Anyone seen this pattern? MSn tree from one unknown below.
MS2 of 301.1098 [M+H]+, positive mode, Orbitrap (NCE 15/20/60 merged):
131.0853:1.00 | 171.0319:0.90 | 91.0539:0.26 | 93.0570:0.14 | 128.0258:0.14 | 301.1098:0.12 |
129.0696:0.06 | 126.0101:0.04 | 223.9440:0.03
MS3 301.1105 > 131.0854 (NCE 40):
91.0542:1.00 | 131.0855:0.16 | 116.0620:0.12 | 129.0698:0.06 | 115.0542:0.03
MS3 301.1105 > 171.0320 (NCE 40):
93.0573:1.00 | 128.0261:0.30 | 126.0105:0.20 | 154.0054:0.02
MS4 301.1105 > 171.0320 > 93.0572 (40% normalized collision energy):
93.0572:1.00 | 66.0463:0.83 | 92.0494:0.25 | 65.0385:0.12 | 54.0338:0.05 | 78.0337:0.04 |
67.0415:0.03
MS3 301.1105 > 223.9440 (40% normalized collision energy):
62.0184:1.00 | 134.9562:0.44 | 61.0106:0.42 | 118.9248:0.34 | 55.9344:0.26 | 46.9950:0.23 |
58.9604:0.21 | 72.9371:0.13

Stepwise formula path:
C17H18ClN2O+ -(C7H7ClN2O)-> C10H11+
C17H18ClN2O+ -(C10H10)-> C7H8ClN2O+ -(CHClNO)-> C6H7N+
formula: C17H17ClN2O
smiles: O=C(Nc1ccc(Cl)cc1)NC1CCCc2ccccc21
